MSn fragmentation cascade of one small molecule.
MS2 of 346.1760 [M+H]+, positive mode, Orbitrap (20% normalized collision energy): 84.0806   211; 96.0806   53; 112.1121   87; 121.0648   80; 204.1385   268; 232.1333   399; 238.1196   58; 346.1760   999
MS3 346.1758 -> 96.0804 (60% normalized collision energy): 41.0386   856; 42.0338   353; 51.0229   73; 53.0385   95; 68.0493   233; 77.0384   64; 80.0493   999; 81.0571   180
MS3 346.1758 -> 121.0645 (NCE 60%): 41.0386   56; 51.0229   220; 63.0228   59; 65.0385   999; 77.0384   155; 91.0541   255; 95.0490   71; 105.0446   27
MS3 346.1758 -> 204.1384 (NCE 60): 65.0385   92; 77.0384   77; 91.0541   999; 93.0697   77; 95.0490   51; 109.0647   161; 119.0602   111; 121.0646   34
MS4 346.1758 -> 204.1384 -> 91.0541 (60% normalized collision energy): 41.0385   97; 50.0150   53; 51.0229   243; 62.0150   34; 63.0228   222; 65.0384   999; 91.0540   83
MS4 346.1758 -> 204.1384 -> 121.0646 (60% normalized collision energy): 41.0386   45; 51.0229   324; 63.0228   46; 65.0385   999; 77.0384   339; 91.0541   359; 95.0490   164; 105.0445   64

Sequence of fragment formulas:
C18H24N3O4+ -(C12H14N2O4)-> C6H10N+
C18H24N3O4+ -(C10H15N3O3)-> C8H9O+
C18H24N3O4+ -(C5H6N2O3)-> C13H18NO+ -(C6H11NO)-> C7H7+
C18H24N3O4+ -(C5H6N2O3)-> C13H18NO+ -(C5H9N)-> C8H9O+
Based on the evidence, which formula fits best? C18H23N3O4. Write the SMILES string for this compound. Cc1cccc(OCC(=O)N2CCCC(OCc3nc(C)no3)C2)c1. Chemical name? 1-{3-[(3-METHYL-1,2,4-OXADIAZOL-5-YL)METHOXY]PIPERIDIN-1-YL}-2-(3-METHYLPHENOXY)ETHAN-1-ONE.
